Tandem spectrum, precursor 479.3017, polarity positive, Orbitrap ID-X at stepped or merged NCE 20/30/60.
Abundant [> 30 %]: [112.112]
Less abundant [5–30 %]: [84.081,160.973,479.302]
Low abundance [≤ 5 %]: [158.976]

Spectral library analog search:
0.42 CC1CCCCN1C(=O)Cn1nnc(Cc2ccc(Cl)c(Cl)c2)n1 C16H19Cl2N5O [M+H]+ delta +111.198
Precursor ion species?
[M+H]+
Formula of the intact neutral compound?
C28H38N4O3
Any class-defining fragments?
84.081 = tetrahydropyridinium (piperidine type)
Functional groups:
methoxy, tertiary amine, benzene ring, pyridine, piperidine, pyrrolidine, furan
Propose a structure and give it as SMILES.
COc1cc2c(NC3CCN(C)CC3)cc(-c3ccc(C)o3)nc2cc1OCCCN1CCCC1
